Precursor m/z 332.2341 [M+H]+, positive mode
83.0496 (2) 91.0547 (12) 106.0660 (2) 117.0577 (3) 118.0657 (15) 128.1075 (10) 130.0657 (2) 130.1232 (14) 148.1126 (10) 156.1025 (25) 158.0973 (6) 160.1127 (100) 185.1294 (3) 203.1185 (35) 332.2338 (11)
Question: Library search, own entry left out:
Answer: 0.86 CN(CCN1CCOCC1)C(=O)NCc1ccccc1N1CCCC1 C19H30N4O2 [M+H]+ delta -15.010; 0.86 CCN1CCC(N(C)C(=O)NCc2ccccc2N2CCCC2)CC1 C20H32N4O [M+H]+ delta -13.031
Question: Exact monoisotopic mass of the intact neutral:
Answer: 331.2260
Question: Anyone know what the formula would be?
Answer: C19H29N3O2
Question: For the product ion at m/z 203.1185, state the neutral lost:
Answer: C7H15NO
Question: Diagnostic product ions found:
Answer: 91.0547 = benzyl/tropylium
Question: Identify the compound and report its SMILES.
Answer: CCN(CC1CCCO1)C(=O)NCc1ccccc1N1CCCC1
Question: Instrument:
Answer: Bruker timsTOF Pro 2
Question: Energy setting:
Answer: stepped 20/40/60 eV
Question: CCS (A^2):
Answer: 179.8
